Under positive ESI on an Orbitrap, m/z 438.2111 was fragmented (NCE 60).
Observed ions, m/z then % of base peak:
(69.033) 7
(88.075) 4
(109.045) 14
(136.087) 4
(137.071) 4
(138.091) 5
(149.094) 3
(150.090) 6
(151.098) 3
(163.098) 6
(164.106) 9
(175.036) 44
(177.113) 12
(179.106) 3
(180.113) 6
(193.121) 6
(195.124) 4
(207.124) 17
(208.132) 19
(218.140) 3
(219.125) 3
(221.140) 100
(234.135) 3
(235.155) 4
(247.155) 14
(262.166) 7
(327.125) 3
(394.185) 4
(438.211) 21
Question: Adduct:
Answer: [M+H]+
Question: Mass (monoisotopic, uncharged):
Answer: 437.2039
Question: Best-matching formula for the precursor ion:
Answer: C21H27F3N5O2+
Question: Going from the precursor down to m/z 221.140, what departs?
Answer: C10H10F3NO
Question: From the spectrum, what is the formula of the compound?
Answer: C21H26F3N5O2
Question: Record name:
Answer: 4-[2-methyl-6-(4-{[4-(trifluoromethoxy)phenyl]methyl}piperazin-1-yl)pyrimidin-4-yl]morpholine
Question: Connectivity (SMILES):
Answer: Cc1nc(N2CCOCC2)cc(N2CCN(Cc3ccc(OC(F)(F)F)cc3)CC2)n1
